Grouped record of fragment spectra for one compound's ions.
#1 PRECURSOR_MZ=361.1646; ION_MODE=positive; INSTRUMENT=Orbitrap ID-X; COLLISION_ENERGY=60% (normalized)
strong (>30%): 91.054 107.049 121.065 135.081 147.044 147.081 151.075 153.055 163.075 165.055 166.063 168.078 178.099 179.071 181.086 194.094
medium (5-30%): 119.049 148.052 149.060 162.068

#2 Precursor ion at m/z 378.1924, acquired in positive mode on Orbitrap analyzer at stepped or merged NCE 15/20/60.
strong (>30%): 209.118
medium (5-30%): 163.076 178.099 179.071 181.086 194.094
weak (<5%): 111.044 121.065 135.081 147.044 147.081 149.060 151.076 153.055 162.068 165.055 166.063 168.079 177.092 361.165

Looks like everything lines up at 360.1573 from 361.1646 as [M+H]+; 360.1586 from 378.1924 as [M+NH4]+ neutral.
Formula	C20H24O6
Fragments	from the [M+H]+ precursor, 181.086 C10H13O3+; 179.071 C10H11O3+; 178.099 C11H14O2+; 163.075 C10H11O2+; 151.075 C9H11O2+
Smiles	COc1cc(C=O)ccc1OC(C)Cc1cc(OC)c(OC)c(OC)c1
Name	3-methoxy-4-[1-(3,4,5-trimethoxyphenyl)propan-2-yloxy]benzaldehyde
